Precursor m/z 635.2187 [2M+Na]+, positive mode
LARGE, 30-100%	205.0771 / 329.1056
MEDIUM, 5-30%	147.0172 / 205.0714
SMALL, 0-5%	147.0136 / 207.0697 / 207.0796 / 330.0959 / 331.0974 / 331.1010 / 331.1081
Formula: C14H18N4O2S
Fragments: 207.0697 C9H11N4S+, 205.0771 C9H14N2NaS+, 147.0172 C5H4N2NaO2+
Smiles: Cc1cc(NC(=O)NCC2CCCc3sc(C)nc32)no1
Instrument: Bruker timsTOF Pro 2
Collision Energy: 40 eV
Ccs: 260.3
